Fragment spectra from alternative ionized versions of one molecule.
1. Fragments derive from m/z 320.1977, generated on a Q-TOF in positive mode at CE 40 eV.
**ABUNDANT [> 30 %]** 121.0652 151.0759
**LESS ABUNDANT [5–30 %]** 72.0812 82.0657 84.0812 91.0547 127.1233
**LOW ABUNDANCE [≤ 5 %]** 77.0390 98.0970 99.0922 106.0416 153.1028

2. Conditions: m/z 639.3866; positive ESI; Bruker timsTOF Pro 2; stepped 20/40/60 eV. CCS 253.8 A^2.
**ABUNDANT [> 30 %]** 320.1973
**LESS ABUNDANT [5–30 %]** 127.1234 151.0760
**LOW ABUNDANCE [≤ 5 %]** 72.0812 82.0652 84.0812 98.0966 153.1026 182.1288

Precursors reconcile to 319.1904 from 320.1977 as [M+H]+; 319.1897 from 639.3866 as [2M+H]+.
Question: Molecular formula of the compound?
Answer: C17H25N3O3
Question: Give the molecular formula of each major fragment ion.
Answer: from the [M+H]+ precursor, 151.0759 C9H11O2+, 121.0652 C8H9O+, 91.0547 C7H7+, 84.0812 C5H10N+, 72.0812 C4H10N+
Question: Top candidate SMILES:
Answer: N(Cc1ccc(OC)cc1OC)C(=O)N1CCN2CCC1CC2
Question: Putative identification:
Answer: N-[(2,4-dimethoxyphenyl)methyl]-1,4-diazabicyclo[3.2.2]nonane-4-carboxamide
